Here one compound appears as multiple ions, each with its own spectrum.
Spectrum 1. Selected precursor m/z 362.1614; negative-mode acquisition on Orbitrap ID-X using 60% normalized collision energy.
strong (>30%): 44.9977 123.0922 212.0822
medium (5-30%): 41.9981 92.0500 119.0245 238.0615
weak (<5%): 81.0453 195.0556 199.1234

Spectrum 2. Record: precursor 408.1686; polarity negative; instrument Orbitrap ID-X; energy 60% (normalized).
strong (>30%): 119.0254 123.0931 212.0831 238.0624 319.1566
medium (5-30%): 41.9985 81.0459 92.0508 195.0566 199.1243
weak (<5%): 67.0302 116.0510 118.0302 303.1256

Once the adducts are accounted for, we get 363.1687 from 362.1614 as [M-H]-, 363.1704 from 408.1686 as [M+HCOO]-.
FORMULA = C20H21N5O2
FRAGMENTS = from the [M+HCOO]- precursor, 238.0624 C13H8N3O2-, 212.0831 C12H10N3O-, 123.0931 C7H11N2-, 119.0254 C6H3N2O-, 41.9985 CNO-
SMILES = CC(C)(C)c1cc(C(=O)Nc2cccc(C(=O)Nc3ccncc3)c2)n[nH]1
